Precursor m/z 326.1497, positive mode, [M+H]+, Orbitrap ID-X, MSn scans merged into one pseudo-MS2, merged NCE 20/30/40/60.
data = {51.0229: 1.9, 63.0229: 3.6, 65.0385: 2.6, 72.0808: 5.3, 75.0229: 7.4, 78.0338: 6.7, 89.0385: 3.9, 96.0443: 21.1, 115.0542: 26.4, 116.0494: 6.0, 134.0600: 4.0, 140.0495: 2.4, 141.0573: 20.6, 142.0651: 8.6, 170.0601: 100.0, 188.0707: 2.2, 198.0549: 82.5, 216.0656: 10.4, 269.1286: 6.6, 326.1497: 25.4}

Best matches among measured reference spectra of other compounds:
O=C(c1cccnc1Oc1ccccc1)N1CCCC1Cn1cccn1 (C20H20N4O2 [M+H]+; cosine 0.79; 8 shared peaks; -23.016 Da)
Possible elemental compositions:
C16H21F2N3S (0.0 ppm), C10H20F5N3O3 (-0.2 ppm), C18H19N3O3 (-0.7 ppm), C11H19N9OS (-2.8 ppm), C11H25ClN5O2P (-3.1 ppm); 19 CHNOPSFCl formulas within 5 ppm
Deduce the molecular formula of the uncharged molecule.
C18H19N3O3
Elucidated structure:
CC1CN(C(=O)c2cccc(Oc3ccccn3)c2)CC(=O)N1C
